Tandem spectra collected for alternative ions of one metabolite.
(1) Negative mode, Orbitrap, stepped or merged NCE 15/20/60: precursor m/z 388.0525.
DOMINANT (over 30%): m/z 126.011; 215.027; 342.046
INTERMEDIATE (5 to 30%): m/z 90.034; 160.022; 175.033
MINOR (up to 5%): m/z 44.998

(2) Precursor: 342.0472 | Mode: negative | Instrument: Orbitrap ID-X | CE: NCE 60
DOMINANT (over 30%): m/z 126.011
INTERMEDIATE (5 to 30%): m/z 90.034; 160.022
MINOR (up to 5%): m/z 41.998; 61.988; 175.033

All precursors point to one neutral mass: 343.0543 from 388.0525 as [M+HCOO]-, 343.0545 from 342.0472 as [M-H]-.
Formula	C17H14ClN3OS
Fragments	from the [M-H]- precursor, 126.011 C6H5ClN-; 90.034 C6H4N-
Smiles	O=C(NCc1ccnc(-c2cccs2)c1)Nc1ccccc1Cl
